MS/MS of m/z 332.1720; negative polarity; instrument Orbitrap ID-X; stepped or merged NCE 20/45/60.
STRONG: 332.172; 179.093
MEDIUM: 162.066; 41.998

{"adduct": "[M-H]-", "formula": "C16H23N5O3", "fragments": "179.093 C8H11N4O-, 162.066 C8H8N3O-, 41.998 CNO-", "rdbe": "8", "groups": "amide; lactam; pyrrolidine", "smiles": "O=C(CN1CCCCCC1=O)NC1CCN(c2ncc[nH]c2=O)C1"}
